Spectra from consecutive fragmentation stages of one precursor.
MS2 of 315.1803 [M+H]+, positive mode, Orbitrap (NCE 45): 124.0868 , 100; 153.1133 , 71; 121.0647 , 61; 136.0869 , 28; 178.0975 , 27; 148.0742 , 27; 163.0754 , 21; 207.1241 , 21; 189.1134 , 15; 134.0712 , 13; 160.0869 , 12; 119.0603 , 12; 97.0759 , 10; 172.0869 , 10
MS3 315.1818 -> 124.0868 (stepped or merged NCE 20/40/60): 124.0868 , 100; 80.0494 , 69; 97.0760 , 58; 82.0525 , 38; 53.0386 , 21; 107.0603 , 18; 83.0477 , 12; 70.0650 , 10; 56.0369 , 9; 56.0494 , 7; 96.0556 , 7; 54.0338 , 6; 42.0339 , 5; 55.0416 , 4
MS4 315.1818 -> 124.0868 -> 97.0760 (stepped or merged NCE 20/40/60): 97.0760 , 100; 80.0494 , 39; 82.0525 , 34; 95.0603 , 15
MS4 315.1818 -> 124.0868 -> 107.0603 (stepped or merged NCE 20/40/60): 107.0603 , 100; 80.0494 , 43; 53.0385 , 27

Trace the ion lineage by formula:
C17H23N4O2+ -(C11H13NO2)-> C6H10N3+ -(CHN)-> C5H9N2+
C17H23N4O2+ -(C11H13NO2)-> C6H10N3+ -(H3N)-> C6H7N2+
formula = C17H22N4O2
smiles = Cc1cccc(OCCC(=O)Nc2cn[nH]c2C2CCNC2)c1
